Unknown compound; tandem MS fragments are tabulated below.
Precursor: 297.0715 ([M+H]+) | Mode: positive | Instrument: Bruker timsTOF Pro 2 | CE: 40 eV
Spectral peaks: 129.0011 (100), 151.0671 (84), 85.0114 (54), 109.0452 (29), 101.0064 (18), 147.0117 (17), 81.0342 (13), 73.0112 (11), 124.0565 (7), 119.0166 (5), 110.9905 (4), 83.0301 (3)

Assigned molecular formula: C13H13FN2O3S. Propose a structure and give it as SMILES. Cc1cc(-c2noc(C3CCS(=O)(=O)C3)n2)ccc1F. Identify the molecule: 3-[3-(4-fluoro-3-methylphenyl)-1,2,4-oxadiazol-5-yl]-1lambda6-thiolane-1,1-dione.
